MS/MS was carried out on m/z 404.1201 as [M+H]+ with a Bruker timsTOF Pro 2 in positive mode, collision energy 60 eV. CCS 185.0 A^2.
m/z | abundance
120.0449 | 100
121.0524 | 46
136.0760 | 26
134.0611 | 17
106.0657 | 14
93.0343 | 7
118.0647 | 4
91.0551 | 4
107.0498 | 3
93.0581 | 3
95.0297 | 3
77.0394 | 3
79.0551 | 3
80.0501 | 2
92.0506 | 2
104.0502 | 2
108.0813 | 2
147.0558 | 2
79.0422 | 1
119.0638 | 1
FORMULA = C18H18FN5O3S
GROUPS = methoxy, aniline nitrogen, sulfonamide, benzene ring, aryl fluoride
SMILES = COc1ccccc1N(Cc1nnnn1C1CC1)S(=O)(=O)c1ccc(F)cc1
